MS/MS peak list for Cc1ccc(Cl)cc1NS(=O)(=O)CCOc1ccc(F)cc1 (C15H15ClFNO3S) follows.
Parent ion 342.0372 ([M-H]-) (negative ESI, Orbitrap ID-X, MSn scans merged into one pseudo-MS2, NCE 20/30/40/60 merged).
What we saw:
strong (>30%): 111.0250 [C6H4FO-]
medium (5-30%): 41.0031 [C2HO-] 63.0239 [C5H3-] 91.0189 [C6H3O-] 342.0371 [C15H14ClFNO3S-]
weak (<5%): 49.0082
